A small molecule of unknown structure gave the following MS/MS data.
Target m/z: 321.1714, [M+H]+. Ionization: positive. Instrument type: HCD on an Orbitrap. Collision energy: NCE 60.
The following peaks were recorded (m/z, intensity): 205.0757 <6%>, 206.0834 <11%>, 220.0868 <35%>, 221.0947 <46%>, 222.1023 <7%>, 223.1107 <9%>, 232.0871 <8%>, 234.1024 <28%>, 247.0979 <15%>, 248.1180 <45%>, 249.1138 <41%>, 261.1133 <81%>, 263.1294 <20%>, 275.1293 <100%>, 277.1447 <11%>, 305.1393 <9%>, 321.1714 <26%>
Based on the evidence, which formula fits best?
C19H20N4O
SMILES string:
CNc1ccc(-c2nc(N3CCOCC3)cc3ccccc23)cn1
